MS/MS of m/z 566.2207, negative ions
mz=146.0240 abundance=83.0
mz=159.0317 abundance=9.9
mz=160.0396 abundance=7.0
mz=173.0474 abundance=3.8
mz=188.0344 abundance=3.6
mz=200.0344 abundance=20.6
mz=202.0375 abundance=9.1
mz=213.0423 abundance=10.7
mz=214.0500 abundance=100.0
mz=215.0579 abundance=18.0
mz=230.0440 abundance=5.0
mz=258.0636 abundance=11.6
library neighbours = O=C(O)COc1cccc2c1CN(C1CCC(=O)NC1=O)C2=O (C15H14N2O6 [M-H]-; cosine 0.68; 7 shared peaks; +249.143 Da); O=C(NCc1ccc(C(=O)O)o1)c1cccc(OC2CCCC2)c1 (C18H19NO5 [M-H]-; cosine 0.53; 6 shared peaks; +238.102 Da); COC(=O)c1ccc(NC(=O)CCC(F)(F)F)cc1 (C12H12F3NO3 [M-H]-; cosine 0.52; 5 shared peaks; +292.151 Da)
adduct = [M-H]-
candidate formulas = C32H30FN5O4 (-0.4 ppm), C21H39Cl2N9O3S (+1.1 ppm), C21H41ClF3N5O3S2 (-2.1 ppm), C22H36F6N3O5P (-3.0 ppm), C30H37F4NOS2 (+4.8 ppm); 218 CHNOPSFCl formulas within 5 ppm
formula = C32H30FN5O4
fragments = 214.0500 C12H8NO3-, 200.0344 C11H6NO3-, 188.0344 C10H6NO3-
groups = lactam; imide; tertiary amine; aniline nitrogen; nitrile; benzene ring; piperazine
smiles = N#Cc1ccc(N2CCN(Cc3ccc(COc4cccc5c4CN(C4CCC(=O)NC4=O)C5=O)cc3)CC2)c(F)c1
name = Mezigdomide
instrument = Orbitrap ID-X
collision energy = NCE 60%
